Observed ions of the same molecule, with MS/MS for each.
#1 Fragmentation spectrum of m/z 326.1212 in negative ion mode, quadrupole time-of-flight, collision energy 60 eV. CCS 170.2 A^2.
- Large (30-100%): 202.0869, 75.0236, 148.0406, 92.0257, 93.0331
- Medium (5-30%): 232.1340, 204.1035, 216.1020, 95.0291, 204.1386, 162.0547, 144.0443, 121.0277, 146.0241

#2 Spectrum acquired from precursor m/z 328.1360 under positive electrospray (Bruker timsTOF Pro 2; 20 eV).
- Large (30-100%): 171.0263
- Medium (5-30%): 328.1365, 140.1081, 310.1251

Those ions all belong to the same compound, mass 327.1285 from 326.1212 as [M-H]-, 327.1287 from 328.1360 as [M+H]+.
Formula	C16H19F2NO4
Fragments	from the [M-H]- precursor, 202.0869 C12H12NO2-; 148.0406 C8H6NO2-; 93.0331 C6H5O-; 92.0257 C6H4O-; 75.0236 C6H3-
Smiles	O=C(O)CCC1CCCCN1C(=O)c1cccc(OC(F)F)c1
